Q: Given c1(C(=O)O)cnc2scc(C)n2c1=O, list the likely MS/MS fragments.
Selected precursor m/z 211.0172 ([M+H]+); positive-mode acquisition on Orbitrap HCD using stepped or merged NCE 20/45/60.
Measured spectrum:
mass_to_charge <- c(70.995, 98.006, 125.017, 143.027, 193.007, 211.017)
int <- c(5.7, 5.9, 14.5, 91.4, 66.2, 100.0)
ann <- c(NA, NA, "C5H5N2S+", NA, "C8H5N2O2S+", "C8H7N2O3S+")
